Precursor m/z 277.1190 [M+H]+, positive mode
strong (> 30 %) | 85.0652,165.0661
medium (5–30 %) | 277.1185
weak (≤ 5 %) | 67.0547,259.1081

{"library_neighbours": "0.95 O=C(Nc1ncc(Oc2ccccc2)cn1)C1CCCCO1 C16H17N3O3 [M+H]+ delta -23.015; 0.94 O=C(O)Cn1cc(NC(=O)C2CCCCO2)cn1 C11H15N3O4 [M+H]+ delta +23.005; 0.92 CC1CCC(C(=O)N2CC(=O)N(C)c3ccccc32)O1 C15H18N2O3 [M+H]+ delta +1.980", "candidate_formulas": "C14H16N2O4 (+2.6 ppm), C10H20F3O3P (+5.5 ppm), C14H16F4O (-7.3 ppm); 25 CHNOPSFCl formulas within 10 ppm", "formula": "C14H16N2O4", "precursor_ion": "C14H17N2O4+", "fragments": "165.0661 C8H9N2O2+; 85.0652 C5H9O+; 67.0547 C5H7+", "smiles": "O1CC(=O)Nc2cccc(NC(=O)C3CCCCO3)c21", "instrument": "Bruker timsTOF Pro 2", "collision_energy": "20 eV", "ccs": "164.2"}
